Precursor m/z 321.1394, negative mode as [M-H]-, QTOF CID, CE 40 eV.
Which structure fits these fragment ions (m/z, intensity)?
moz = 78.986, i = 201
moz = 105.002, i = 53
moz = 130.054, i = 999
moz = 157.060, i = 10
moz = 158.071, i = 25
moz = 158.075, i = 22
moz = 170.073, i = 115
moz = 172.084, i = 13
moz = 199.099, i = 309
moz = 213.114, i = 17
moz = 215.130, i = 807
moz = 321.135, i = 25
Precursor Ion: C15H21N4O2S-
Formula: C15H22N4O2S
Groups: tertiary amine; benzene ring; piperazine; pyrazole
Smiles: C1CN(CCS(C)(=O)=O)CCN1Cc1ccc2cn[nH]c2c1
